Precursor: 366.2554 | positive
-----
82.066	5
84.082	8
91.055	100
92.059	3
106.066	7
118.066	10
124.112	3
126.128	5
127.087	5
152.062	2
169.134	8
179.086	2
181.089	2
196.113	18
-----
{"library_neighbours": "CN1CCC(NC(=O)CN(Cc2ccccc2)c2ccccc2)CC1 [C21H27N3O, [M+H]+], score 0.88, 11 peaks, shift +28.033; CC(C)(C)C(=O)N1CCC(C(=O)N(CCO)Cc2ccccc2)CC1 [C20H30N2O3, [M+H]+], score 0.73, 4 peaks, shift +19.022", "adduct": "[M+H]+", "candidate_formulas": "C15H33ClFN7 (+3.1 ppm), C18H37FNO3P (-3.8 ppm), C23H31N3O (+3.9 ppm), C17H36FN3O2S (-8.5 ppm), C15H30F3N7 (-9.2 ppm); 19 CHNOPSFCl formulas within 10 ppm", "formula": "C23H31N3O", "fragments": "196.113 C14H14N+; 169.134 C9H17N2O+; 127.087 C6H11N2O+; 118.066 C8H8N+; 106.066 C7H8N+; 91.055 C7H7+; 84.082 C5H10N+; 82.066 C5H8N+", "rdbe": "10", "smiles": "CC(C)N1CCC(NC(=O)CN(Cc2ccccc2)c2ccccc2)CC1", "instrument": "Bruker timsTOF Pro 2", "collision_energy": "60 eV", "ccs": "189.8"}
